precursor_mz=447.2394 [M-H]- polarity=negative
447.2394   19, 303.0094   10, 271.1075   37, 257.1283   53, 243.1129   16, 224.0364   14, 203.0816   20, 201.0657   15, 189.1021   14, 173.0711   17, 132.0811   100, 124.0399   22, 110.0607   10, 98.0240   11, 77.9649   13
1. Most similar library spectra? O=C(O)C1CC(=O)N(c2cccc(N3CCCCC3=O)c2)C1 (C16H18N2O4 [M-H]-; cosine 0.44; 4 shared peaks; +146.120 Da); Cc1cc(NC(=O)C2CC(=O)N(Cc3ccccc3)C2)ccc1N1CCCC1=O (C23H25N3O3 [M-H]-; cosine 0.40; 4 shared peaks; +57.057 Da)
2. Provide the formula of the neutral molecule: C26H32N4O3
3. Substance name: 2-METHYL-N-(3-{4-[4-(3-METHYLPHENYL)PIPERAZINE-1-CARBONYL]-2-OXOPYRROLIDIN-1-YL}PHENYL)PROPANAMIDE
4. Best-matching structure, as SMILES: Cc1cccc(N2CCN(C(=O)C3CC(=O)N(c4cccc(NC(=O)C(C)C)c4)C3)CC2)c1
5. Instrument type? Orbitrap ID-X
6. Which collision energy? NCE 60%
